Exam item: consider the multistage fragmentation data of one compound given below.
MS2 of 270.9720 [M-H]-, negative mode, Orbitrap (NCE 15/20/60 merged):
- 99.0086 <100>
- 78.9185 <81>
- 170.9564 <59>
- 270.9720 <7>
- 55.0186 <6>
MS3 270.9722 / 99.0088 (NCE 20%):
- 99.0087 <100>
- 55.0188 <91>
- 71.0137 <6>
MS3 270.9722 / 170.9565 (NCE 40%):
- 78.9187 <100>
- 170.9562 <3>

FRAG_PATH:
C9H8BrN2O3-, minus C5H5BrN2 gives C4H3O3-
C9H8BrN2O3-, minus C4H4O3 gives C5H4BrN2-
What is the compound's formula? C9H9BrN2O3. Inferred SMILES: OC(=O)CCC(=O)Nc1ccc(Br)cn1. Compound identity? Bikinin.
